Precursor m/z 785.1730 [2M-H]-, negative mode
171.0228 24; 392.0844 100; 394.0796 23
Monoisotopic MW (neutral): 393.0914. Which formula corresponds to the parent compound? C18H20ClN3O3S. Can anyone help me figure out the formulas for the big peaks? 392.0844 C18H19ClN3O3S-. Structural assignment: O=C(c1cccc(Cl)c1)N1CCCC(S(=O)(=O)NCc2cccnc2)C1. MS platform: Bruker timsTOF Pro 2. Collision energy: stepped 20/40/60 eV. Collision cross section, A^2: 260.3.
